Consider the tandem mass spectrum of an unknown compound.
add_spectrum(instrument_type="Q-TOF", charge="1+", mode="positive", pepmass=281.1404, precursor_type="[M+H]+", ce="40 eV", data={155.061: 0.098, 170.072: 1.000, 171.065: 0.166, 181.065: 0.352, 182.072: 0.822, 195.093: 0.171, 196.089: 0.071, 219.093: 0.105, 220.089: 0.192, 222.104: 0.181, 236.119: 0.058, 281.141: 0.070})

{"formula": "C16H16N4O", "groups": "amide; aniline nitrogen; nitrile; benzene ring; pyridine; pyrrolidine", "smiles": "N#Cc1cnc2ccccc2c1N1CCC(CC(N)=O)C1", "name": "2-[1-(3-cyanoquinolin-4-yl)pyrrolidin-3-yl]acetamide"}
